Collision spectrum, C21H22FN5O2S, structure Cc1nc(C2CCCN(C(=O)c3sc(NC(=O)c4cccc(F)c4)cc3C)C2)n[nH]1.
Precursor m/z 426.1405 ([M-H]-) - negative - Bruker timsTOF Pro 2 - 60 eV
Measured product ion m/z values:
95.049:3[C6H7O-] 96.057:38[C4H6N3-] 108.057:5 111.015:2 163.100:9 165.115:100[C8H13N4-] 234.039:2[C12H9FNOS-]
CCS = 205.1
